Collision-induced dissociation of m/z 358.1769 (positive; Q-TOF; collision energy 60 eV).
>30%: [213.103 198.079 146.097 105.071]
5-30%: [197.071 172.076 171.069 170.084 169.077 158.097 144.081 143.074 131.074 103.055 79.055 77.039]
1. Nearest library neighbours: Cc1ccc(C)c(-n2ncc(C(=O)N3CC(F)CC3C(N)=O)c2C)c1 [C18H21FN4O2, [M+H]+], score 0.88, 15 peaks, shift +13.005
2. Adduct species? [M+H]+
3. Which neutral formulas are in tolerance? C19H23N3O4 (+2.1 ppm), C11H27N5O6S (+4.0 ppm), C13H25F2N3O6 (-4.3 ppm), C19H23F4NO (-5.5 ppm); 53 CHNOPSFCl formulas within 10 ppm
4. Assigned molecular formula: C19H23N3O4
5. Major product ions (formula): 213.103 C13H13N2O+, 198.079 C12H10N2O+, 170.084 C11H10N2+, 105.071 C8H9+, 77.039 C6H5+
6. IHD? 10
7. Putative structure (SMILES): Cc1ccc(C)c(-n2ncc(C(=O)N3CCOC(CC(=O)O)C3)c2C)c1
